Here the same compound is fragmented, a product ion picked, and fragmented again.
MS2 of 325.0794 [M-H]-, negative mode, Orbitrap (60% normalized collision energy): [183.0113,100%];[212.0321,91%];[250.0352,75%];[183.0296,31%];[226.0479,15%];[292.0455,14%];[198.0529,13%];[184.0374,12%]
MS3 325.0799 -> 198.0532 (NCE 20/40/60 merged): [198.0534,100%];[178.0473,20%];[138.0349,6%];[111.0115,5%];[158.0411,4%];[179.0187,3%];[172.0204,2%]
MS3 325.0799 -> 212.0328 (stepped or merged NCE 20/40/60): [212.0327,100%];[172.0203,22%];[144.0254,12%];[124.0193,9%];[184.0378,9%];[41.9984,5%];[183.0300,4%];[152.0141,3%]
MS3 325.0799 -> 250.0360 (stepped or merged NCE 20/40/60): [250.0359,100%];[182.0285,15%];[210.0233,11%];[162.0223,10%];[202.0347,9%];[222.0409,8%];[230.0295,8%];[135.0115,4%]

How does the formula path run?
C15H12F3N2O3- -(C5H5NO3)-> C10H7F3N-
C15H12F3N2O3- -(C5H7NO2)-> C10H5F3NO-
C15H12F3N2O3- -(C3H7O2)-> C12H5F3N2O-
What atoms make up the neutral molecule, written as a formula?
C15H13F3N2O3
Give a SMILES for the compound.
CC1(O)CN(C(=O)c2cc3ccc(C(F)(F)F)cc3[nH]c2=O)C1
